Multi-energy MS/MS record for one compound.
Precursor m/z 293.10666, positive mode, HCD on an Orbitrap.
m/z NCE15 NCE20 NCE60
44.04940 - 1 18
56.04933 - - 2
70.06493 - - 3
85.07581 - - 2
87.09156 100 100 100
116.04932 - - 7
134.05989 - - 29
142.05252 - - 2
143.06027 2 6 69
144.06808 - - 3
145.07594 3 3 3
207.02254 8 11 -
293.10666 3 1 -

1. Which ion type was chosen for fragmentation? [M+H]+
2. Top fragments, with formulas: 207.02254 C9H7N2O2S+; 143.06027 C9H7N2+; 87.09156 C4H11N2+; 44.04940 C2H6N+
3. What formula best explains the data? C13H16N4O2S
4. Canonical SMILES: O=S(=O)(Nc1cccc2cccnc12)N1CCNCC1
